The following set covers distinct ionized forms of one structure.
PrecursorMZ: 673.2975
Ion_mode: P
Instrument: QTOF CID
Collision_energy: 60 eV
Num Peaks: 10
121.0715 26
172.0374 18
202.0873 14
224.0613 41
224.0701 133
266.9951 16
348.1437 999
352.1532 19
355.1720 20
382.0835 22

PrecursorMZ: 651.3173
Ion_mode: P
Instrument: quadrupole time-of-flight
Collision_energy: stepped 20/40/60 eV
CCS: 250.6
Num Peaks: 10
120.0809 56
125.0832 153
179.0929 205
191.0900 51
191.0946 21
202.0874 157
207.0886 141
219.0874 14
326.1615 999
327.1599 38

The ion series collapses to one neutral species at 325.1541 from 673.2975 as [2M+Na]+; 325.1550 from 651.3173 as [2M+H]+.
1. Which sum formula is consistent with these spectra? C17H19N5O2
2. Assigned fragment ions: from the [2M+Na]+ precursor, 348.1437 C17H19N5NaO2+; 224.0701 C14H10NO2+
3. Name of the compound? 1-(3-methylphenyl)-4-{4H,5H,6H,7H-[1,2,4]triazolo[1,5-a]pyrimidine-4-carbonyl}pyrrolidin-2-one
4. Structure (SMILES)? Cc1cccc(N2CC(C(=O)N3CCCn4ncnc43)CC2=O)c1
